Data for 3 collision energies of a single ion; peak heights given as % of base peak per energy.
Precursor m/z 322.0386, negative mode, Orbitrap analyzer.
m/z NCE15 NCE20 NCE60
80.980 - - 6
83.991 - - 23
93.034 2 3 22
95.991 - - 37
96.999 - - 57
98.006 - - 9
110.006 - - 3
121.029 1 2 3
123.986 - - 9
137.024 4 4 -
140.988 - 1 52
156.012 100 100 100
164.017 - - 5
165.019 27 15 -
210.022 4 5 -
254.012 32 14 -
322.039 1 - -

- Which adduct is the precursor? [M-H]-
- Anyone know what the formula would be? C14H13NO6S
- Propose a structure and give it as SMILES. COC(=O)c1sccc1NC(=O)C1C2C=CC(O2)C1C(=O)O
- Structure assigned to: 3-({[2-(methoxycarbonyl)-3-thienyl]amino}carbonyl)-7-oxabicyclo[2.2.1]hept-5-ene-2-carboxylic acid
